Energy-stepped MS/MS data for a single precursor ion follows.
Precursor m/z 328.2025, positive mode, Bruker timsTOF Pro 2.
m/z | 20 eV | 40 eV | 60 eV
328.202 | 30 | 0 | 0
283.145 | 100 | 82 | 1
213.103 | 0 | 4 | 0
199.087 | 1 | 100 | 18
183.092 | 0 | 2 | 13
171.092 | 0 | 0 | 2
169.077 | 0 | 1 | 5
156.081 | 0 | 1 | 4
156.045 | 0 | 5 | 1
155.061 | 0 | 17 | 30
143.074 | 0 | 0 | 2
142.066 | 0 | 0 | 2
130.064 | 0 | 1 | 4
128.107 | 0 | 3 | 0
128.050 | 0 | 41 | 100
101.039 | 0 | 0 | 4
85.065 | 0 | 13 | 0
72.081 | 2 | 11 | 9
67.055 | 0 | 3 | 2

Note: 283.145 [C17H19N2O2+] is the top peak at low CE, replaced by 128.050 [C9H6N+] once the energy is high.
The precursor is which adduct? [M+H]+. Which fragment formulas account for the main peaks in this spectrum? 283.145 C17H19N2O2+, 199.087 C12H11N2O+, 183.092 C12H11N2+, 155.061 C10H7N2+, 128.050 C9H6N+, 85.065 C5H9O+, 72.081 C4H10N+. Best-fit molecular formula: C19H25N3O2. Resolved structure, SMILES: CN(C)CCN(CC1CCCO1)C(=O)c1nccc2ccccc12. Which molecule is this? N-[2-(dimethylamino)ethyl]-N-[(oxolan-2-yl)methyl]isoquinoline-1-carboxamide.
